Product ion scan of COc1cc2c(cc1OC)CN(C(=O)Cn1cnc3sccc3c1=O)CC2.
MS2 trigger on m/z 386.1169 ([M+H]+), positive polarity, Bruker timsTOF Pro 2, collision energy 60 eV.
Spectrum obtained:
-----
	110.0068, Intensität 11
	126.0010, Intensität 7
	131.0735, Intensität 21 [C9H9N+]
	135.0014, Intensität 100 [C6H3N2S+]
	138.0015, Intensität 33
	146.0616, Intensität 14 [C9H8NO+]
	146.0732, Intensität 6
	148.0761, Intensität 34 [C9H10NO+]
	150.0669, Intensität 7
	159.0681, Intensität 11 [C10H9NO+]
	160.0758, Intensität 28 [C10H10NO+]
	161.0824, Intensität 20
	165.0122, Intensität 50 [C7H5N2OS+]
	165.0919, Intensität 24 [C10H13O2+]
	174.0541, Intensität 7
	174.0919, Intensität 7 [C11H12NO+]
	176.0710, Intensität 62 [C10H10NO2+]
	190.0882, Intensität 18
	192.1022, Intensität 28 [C11H14NO2+]
	218.0810, Intensität 10 [C12H12NO3+]
-----
CCS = 198.2
